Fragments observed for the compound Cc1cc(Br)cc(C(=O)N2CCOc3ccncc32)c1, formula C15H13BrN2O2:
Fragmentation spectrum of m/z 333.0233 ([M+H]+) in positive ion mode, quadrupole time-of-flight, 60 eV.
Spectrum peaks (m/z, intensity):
m/z,I(rel) %,label
80.050,7,C5H6N+
81.057,3,C5H7N+
89.039,45,C7H5+
90.047,100,C7H6+
94.029,8,C5H4NO+
95.037,12,C5H5NO+
108.044,4,C6H6NO+
109.052,23,C6H7NO+
121.040,8,C6H5N2O+
135.056,48,C7H7N2O+
137.071,3,C7H9N2O+
168.965,100,C7H6Br+
196.960,25,C8H6BrO+
CCS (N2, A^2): 171.5
